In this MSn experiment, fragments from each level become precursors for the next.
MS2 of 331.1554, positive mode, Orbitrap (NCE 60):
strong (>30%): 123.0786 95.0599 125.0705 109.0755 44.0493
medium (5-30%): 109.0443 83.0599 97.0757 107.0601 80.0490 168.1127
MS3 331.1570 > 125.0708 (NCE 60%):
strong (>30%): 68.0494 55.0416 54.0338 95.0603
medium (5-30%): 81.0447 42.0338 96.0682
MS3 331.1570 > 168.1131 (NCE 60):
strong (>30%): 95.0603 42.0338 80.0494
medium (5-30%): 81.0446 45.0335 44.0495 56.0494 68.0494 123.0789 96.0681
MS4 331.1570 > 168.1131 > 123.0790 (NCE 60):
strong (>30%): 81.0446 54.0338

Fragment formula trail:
C17H20FN4O2+ -(C11H11FN2O)-> C6H9N2O+
C17H20FN4O2+ -(C9H6FNO)-> C8H14N3O+ -(C2H5O)-> C6H9N3+
adduct: [M+H-H2O]+
formula: C17H21FN4O3
smiles: Cn1cc(C2CN(C(=O)NCc3ccc(CO)c(F)c3)CCO2)cn1
